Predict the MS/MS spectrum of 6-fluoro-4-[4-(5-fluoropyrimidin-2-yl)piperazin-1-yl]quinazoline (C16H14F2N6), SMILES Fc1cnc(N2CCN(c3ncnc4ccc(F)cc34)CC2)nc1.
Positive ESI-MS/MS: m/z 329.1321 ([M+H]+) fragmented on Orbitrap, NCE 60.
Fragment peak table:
STRONG (30-100%): 163.0666, 166.0775 [C8H9FN3+], 190.0775 [C10H9FN3+]
MEDIUM (5-30%): 115.0302, 124.0305 [C5H3FN3+], 140.0619 [C6H7FN3+], 149.0509 [C8H6FN2+], 151.0540, 167.0728 [C7H8FN4+]
WEAK (0-5%): 44.0495 [C2H6N+], 96.0443, 114.0462 [C4H5FN3+], 122.0400, 126.0462 [C5H5FN3+], 138.0464 [C6H5FN3+], 146.0401
